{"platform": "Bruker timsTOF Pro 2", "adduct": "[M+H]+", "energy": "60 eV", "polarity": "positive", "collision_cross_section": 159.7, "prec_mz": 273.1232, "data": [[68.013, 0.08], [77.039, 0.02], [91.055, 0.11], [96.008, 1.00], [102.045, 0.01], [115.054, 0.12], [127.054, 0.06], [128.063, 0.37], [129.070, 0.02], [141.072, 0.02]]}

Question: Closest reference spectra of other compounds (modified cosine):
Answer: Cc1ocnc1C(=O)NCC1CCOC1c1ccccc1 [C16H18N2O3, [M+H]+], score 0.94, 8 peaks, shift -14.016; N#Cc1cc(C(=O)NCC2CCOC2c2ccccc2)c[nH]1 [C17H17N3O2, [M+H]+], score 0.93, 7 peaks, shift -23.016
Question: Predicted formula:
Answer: C15H16N2O3
Question: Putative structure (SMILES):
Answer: O1CCC(CNC(=O)c2cocn2)C1c1ccccc1
